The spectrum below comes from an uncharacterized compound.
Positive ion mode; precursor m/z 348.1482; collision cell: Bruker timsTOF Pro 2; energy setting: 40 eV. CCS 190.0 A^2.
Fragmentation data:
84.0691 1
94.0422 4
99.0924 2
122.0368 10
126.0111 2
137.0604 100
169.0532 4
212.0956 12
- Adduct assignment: [M+H]+
- What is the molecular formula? C18H22ClN3O2
- Deduced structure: c1c(CN2CCN(Cc3ccc(Cl)cn3)CC2)ccc(O)c1OC
